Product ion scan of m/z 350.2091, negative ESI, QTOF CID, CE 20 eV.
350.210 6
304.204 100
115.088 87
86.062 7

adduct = [M+HCOO]-
candidate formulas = C17H27N3O2 (+1.9 ppm), C14H28FN3O3 (-1.9 ppm), C15H32NO3P (-3.5 ppm), C16H32ClNO2 (-4.1 ppm), C10H24FN9O (+6.9 ppm); 9 CHNOPSFCl formulas within 10 ppm
formula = C17H27N3O2
precursor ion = C18H28N3O4-
fragments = 304.204 C17H26N3O2-; 115.088 C5H11N2O-; 86.062 C4H8NO-
smiles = CC(NC(=O)NCC(C)(C)C(N)=O)C(C)(C)c1ccccc1
